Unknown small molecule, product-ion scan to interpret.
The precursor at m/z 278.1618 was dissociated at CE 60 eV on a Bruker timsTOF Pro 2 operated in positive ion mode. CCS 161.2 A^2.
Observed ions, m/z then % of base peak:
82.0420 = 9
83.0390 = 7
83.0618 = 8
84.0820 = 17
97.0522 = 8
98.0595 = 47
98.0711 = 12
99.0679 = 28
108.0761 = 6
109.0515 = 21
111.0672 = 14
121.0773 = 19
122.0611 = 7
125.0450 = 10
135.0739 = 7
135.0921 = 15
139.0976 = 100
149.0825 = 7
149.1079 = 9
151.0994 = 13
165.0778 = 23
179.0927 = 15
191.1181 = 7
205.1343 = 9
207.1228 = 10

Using [M+H]+, the arithmetic 278.1618 - 1.0073 gives 277.1545 Da for M.
Got 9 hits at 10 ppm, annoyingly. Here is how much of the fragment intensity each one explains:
C10H20FN5O3 -1.8 ppm, 60%
C13H19N5O2 +2.3 ppm, 92%
C8H20ClN9 +5.4 ppm, 58%
C12H23NO6 +7.2 ppm, 52%
C10H23N5O2S -9.8 ppm, 58%
C13H19N5O2 explains the most fragment signal, so it is taken as the formula (+2.3 ppm, 7 rings plus double bonds).
Candidate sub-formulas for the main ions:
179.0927 C8H11N4O+, loss of C5H9NO
165.0778 C7H9N4O+, loss of C6H11NO
151.0994 C7H11N4+, loss of C6H9NO2
139.0976 C6H11N4+, loss of C7H9NO2
111.0672 C4H7N4+, loss of C9H13NO2
109.0515 C4H5N4+, loss of C9H15NO2
99.0679 C3H7N4+, loss of C10H13NO2
98.0595 C5H8NO+, loss of C8H12N4O
84.0820 C5H10N+, loss of C8H10N4O2; tetrahydropyridinium (piperidine type)
Solution: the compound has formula C13H19N5O2 and SMILES Cc1nnc(NC(=O)C2(C)CCC(=O)NC2)n1C1CC1.
